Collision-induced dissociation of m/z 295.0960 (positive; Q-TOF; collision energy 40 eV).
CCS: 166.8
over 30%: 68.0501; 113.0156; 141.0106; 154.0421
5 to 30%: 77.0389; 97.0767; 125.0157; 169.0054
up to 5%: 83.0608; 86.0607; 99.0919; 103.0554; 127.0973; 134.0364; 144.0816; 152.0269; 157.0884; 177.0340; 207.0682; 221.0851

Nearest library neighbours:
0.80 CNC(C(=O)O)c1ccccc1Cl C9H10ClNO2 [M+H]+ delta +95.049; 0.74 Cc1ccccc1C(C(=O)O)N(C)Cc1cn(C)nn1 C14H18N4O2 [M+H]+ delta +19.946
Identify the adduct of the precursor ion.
[M+H]+
Monoisotopic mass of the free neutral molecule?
294.0884
Formulas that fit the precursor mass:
C13H15ClN4O2 (+1.3 ppm), C9H16FN4O4P (-2.0 ppm), C13H23ClOS2 (+2.9 ppm), C11H19O7P (+6.4 ppm); 47 CHNOPSFCl formulas within 10 ppm
Which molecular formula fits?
C13H15ClN4O2
Identify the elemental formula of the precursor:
C13H16ClN4O2+
Are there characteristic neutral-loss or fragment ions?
125.0157 = chlorobenzyl; 77.0389 = phenyl
Connectivity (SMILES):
CN(Cc1cn(C)nn1)C(C(=O)O)c1cccc(Cl)c1
